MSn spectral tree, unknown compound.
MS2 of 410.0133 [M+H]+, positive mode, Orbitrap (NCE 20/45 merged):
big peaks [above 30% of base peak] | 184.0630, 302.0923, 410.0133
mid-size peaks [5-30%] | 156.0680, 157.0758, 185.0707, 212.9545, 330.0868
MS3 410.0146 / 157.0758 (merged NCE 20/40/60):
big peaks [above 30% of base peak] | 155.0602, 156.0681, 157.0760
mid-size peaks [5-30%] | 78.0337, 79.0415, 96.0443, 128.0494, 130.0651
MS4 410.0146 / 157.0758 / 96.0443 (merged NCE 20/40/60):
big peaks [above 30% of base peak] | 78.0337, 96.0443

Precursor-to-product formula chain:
C19H13BrN3O3+, minus C9H4BrNO3 gives C10H9N2+
formula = C19H12BrN3O3
smiles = Brc1cc2c(cc1C=Nc1c(-c3ccco3)nc3ccccn13)OCO2
